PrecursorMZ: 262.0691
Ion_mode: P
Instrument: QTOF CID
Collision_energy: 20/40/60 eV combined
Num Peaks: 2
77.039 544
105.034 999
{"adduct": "[M+H]+", "candidate_formulas": "C7H16ClNO7 (+1.1 ppm), C11H10F3NO3 (+2.1 ppm), C8H11F4NO4 (-2.3 ppm), C13H11NO5 (-7.3 ppm), C8H11N3O7 (+8.1 ppm); 25 CHNOPSFCl formulas within 10 ppm", "formula": "C11H10F3NO3", "diagnostic_ions": "105.034 = benzoyl; 77.039 = phenyl", "smiles": "O=C(O)CC(NC(=O)c1ccccc1)C(F)(F)F"}
